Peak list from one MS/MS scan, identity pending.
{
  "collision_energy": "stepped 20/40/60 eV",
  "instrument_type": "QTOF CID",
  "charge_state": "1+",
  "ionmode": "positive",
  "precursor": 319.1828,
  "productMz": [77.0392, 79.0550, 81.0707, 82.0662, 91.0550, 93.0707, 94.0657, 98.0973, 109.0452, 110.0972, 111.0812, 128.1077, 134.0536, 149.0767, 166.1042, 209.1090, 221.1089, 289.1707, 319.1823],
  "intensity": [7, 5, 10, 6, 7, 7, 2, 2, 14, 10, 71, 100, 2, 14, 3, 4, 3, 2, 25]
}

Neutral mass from [M+H]+: 319.1828 - 1.0073 = 318.1755 Da.
With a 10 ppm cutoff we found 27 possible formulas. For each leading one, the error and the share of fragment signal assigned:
C15H24F2N2O3 +0.1 ppm, 90%
C18H23FN2O2 +3.7 ppm, 97%
C15H27FN2O2S -6.9 ppm, 90%
C11H20F2N8O +8.5 ppm, 100%
Both C18H23FN2O2 and C11H20F2N8O annotate the same product ions, yet the formula is C18H23FN2O2 (+3.7 ppm, RDBE 8).
Explaining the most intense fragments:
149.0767 C10H10F+, loss of C8H14N2O2
128.1077 C7H14NO+, loss of C11H10FNO
111.0812 C7H11O+, loss of C11H13FN2O
110.0972 C7H12N+, loss of C11H12FNO2
109.0452 C7H6F+, loss of C11H18N2O2; fluorobenzyl
Which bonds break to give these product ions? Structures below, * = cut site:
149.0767 *C1CC(c2ccccc2F)C1
128.1077 *NC1CC12CCOCC2
111.0812 *C1CC12CCOCC2
109.0452 *C(*)c1ccccc1F
Structure: C1CC2(CCO1)CC2NC(=O)NC1CC(c2ccccc2F)C1 (C18H23FN2O2).
